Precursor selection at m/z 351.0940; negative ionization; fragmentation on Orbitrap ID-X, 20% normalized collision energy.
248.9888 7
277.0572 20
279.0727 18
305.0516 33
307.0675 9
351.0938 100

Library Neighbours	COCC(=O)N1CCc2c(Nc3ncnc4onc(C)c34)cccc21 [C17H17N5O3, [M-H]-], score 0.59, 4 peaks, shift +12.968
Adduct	[M-H]-
Candidate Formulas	C13H20O11 (+2.0 ppm), C20H14F2N2O2 (-3.0 ppm), C14H22ClFN2O3S (-3.1 ppm), C13H19F6O2P (-4.0 ppm), C15H20N4O2S2 (-4.2 ppm); 56 CHNOPSFCl formulas within 5 ppm
Formula	C15H20N4O2S2
Neutral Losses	C2H6O (ethanol) to 305.0516
Smiles	CCCCN1CNc2c(C(=O)OCC)sc3nc(SC)nc1c23
